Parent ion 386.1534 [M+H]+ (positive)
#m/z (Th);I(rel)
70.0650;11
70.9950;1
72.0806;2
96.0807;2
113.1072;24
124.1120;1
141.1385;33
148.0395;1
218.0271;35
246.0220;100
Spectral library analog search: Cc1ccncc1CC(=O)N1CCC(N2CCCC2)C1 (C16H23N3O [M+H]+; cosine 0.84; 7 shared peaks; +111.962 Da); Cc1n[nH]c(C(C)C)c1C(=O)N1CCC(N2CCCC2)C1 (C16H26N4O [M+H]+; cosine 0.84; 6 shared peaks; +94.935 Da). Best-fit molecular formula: C20H23N3O3S. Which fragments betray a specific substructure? 70.0650 = pyrrolinium (proline/pyrrolidine immonium). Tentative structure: C(C(=O)N1CCC(N2CCCC2)C1)c1csc(-c2ccc3c(c2)OCO3)n1. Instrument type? Orbitrap ID-X. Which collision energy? NCE 45.
